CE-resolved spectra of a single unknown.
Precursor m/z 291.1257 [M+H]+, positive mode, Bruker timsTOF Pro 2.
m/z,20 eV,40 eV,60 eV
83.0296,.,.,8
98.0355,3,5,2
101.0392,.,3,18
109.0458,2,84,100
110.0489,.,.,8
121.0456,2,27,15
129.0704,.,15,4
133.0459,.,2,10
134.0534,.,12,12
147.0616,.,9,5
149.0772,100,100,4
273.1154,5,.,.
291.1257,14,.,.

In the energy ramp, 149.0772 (C10H10F+) starts as the base peak and 109.0458 (C7H6F+) ends as it.
1. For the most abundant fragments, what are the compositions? 149.0772 C10H10F+; 134.0534 C9H7F+; 129.0704 C10H9+; 121.0456 C8H6F+; 109.0458 C7H6F+
2. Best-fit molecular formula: C14H15FN4O2
3. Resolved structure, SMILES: O=C(NCc1n[nH]c(=O)[nH]1)C1(c2cccc(F)c2)CCC1
